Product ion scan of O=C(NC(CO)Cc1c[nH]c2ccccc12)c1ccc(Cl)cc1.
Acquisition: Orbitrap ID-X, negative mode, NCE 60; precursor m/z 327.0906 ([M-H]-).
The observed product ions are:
Mass	Rel. Int.
41.9981	100
116.0500	5
154.0057	8
154.0654	13
